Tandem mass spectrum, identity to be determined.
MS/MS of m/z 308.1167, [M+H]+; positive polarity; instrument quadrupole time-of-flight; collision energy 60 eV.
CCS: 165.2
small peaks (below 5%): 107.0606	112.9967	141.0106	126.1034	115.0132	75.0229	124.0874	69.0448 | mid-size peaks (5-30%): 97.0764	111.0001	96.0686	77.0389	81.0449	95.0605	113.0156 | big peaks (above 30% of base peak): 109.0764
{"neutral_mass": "307.1088", "precursor_ion": "C15H19ClN3O2+", "formula": "C15H18ClN3O2", "rdbe": "8", "smiles": "Cn1ccnc1CCNC(=O)CCOc1ccccc1Cl"}
